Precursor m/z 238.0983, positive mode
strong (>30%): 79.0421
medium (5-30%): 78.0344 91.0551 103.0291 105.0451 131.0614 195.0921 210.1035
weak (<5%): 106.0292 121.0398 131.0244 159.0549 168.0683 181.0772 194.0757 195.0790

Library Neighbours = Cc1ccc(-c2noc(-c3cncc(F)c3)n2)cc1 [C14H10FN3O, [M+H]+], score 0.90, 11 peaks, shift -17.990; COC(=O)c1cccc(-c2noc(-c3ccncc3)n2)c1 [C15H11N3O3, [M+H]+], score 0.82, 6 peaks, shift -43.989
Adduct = [M+H]+
Formula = C14H11N3O
Smiles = Cc1ccc(-c2noc(-c3cccnc3)n2)cc1
Instrument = Bruker timsTOF Pro 2
Collision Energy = 40 eV
Ccs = 161.4
